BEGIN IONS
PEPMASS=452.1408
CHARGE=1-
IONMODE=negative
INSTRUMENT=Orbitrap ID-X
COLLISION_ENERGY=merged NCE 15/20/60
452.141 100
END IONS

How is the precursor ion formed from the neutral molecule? [M+Cl]-
Deduce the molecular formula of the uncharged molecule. C21H27N3O4S
